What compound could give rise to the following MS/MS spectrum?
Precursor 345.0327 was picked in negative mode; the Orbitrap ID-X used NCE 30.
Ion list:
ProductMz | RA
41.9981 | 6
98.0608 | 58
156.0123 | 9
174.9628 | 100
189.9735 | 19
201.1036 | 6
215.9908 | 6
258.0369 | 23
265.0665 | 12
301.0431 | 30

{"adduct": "[M-H]-", "neutral_losses": "CO2 (carbon dioxide) to 301.0431", "formula": "C13H15ClN2O5S", "smiles": "NC(=O)C1CCCN(S(=O)(=O)c2ccc(C(=O)O)cc2Cl)C1"}
